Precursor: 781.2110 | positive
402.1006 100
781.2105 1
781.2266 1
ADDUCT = [2M+Na]+
FORMULA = C19H17N5O2S
INSTRUMENT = Bruker timsTOF Pro 2
COLLISION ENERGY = 20 eV
CCS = 264.1
